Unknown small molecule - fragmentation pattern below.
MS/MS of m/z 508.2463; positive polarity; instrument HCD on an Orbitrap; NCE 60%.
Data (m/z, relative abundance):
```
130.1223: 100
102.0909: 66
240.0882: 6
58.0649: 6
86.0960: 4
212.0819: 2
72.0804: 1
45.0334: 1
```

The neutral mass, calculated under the [M+H]+ assumption, is 508.2463 - 1.0073 = 507.2390 Da.
How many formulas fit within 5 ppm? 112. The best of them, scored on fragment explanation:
C26H38FN3O2S2 +0.1 ppm, 100%
C26H30FN7O3 -0.8 ppm, 100%
C27H42NO2PS2 -0.9 ppm, 100%
C29H29N7O2 +1.5 ppm, 100%
C26H30FN7O3 and C29H29N7O2 explain the fragments about equally well. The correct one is C26H30FN7O3 (-0.8 ppm, RDBE 15).
Product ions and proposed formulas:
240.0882 C12H10N5O+, loss of C14H21FN2O2
130.1223 C7H16NO+, loss of C19H15FN6O2
102.0909 C5H12NO+, loss of C21H19FN6O2
86.0960 C5H12N+, loss of C21H19FN6O3
58.0649 C3H8N+, loss of C23H23FN6O3
Candidate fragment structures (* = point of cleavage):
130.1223 *CCCN(CC)CCO
102.0909 *CN(CC)CCO
Spectrum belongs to barasertib-HQPA (C26H30FN7O3); structure given as CCN(CCO)CCCOc1ccc2c(Nc3cc(CC(=O)Nc4cccc(F)c4)[nH]n3)ncnc2c1.
